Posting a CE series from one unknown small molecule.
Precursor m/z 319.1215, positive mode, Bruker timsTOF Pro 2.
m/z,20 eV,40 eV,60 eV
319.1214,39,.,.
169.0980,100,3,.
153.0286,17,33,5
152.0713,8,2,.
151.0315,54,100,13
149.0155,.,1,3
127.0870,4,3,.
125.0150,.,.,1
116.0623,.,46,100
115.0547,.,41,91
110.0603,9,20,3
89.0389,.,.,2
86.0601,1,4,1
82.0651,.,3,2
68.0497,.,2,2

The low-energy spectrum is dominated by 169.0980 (C8H13N2O2+), the high-energy spectrum by 116.0623 (C9H8+).
{"adduct": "[M+H]+", "fragments": "169.0980 C8H13N2O2+, 151.0315 C9H8Cl+, 116.0623 C9H8+, 115.0547 C9H7+, 110.0603 C6H8NO+", "formula": "C17H19ClN2O2", "smiles": "Cc1noc(C)c1CCC(=O)NC1CCc2c(Cl)cccc21"}
